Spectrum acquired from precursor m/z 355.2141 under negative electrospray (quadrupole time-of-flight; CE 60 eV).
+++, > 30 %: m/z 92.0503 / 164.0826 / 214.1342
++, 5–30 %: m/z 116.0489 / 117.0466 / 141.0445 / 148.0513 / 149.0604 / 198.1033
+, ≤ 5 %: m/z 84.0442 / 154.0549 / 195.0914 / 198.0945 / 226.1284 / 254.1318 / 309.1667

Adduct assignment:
[M-H]-
Neutral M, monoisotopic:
356.2212
What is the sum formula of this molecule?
C20H28N4O2
Assign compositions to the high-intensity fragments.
214.1342 C13H16N3-, 164.0826 C8H10N3O-, 141.0445 C9H5N2-, 117.0466 C7H5N2-, 92.0503 C6H6N-
Annotation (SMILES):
C1CCN(CC(=O)Nc2cc(C(C)(C)C)nn2-c2ccccc2)C1CO
